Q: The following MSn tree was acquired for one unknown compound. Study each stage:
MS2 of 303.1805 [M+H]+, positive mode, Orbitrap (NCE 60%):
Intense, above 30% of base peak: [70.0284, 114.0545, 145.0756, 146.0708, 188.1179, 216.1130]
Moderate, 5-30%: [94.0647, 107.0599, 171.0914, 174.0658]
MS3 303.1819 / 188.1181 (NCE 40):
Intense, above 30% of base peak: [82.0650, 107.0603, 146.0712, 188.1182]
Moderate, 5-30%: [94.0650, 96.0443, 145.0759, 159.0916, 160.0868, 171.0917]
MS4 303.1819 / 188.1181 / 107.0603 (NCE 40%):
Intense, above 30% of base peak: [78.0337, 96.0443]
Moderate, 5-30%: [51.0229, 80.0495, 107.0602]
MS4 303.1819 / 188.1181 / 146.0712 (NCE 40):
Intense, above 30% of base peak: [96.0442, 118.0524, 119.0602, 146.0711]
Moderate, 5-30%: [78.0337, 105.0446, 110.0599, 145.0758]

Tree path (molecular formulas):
C16H23N4O2+, minus C5H9NO2 gives C11H14N3+, minus C5H7N gives C6H7N2+
C16H23N4O2+, minus C5H9NO2 gives C11H14N3+, minus C3H6 gives C8H8N3+
Q: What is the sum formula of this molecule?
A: C16H22N4O2
Q: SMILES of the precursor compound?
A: O1CCN(C(=O)N2CCC3CN(c4ccccn4)CC32)CC1
